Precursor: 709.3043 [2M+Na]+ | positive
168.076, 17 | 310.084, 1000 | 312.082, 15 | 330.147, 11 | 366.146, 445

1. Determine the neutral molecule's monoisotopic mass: 343.1566
2. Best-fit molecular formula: C15H25N3O4S
3. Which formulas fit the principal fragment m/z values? 366.146 C15H25N3NaO4S+
4. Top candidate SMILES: Cn1nccc1S(=O)(=O)N1CCCCC1CC(=O)OC(C)(C)C
5. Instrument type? Bruker timsTOF Pro 2
6. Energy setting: 40 eV
7. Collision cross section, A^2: 249.9
